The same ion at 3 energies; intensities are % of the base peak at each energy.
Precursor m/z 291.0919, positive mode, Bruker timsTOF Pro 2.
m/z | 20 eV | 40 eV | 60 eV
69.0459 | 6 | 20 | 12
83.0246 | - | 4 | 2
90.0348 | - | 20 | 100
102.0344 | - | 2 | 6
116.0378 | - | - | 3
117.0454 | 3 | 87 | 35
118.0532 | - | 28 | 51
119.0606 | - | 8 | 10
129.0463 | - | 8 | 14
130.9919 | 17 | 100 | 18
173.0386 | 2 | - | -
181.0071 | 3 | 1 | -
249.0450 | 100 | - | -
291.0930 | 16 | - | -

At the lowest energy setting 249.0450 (C10H9N4O2S+) is the base peak; at the highest, 90.0348 (C6H4N+) is.
adduct	[M+H]+
fragments	249.0450 C10H9N4O2S+; 130.9919 C3H3N2O2S+; 119.0606 C7H7N2+; 118.0532 C7H6N2+; 117.0454 C7H5N2+; 90.0348 C6H4N+; 69.0459 C3H5N2+
formula	C13H14N4O2S
name	N-(2-cyanophenyl)-1-(propan-2-yl)-1H-pyrazole-4-sulfonamide
smiles	CC(C)n1cc(S(=O)(=O)Nc2ccccc2C#N)cn1
